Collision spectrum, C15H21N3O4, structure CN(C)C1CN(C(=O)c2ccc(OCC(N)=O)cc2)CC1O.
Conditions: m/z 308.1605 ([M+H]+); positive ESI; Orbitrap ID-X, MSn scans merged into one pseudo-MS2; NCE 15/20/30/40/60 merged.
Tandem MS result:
{58.029, 3} C2H4NO+;{65.038, 38} C5H5+;{111.044, 20};{120.044, 7} C7H6NO+;{121.028, 100} C7H5O2+;{121.039, 14} C6H5N2O+;{178.050, 65} C9H8NO3+;{308.160, 45} C15H22N3O4+
